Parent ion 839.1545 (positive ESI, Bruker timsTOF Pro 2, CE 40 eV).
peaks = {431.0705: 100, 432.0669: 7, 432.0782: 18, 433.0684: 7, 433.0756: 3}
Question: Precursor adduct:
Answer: [2M+Na]+
Question: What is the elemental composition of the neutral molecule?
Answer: C18H20N2O5S2
